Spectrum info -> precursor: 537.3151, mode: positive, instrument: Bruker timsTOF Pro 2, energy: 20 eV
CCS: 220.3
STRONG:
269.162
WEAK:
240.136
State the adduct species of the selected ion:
[2M+H]+
Which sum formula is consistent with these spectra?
C12H20N4O3
Key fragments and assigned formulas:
269.162 C12H21N4O3+
Functional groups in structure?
amide; lactam; urea
Top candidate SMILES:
CC(CNC(=O)C1CNC(=O)N1)CN1CCCC1=O
Name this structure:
N-[2-methyl-3-(2-oxopyrrolidin-1-yl)propyl]-2-oxoimidazolidine-4-carboxamide
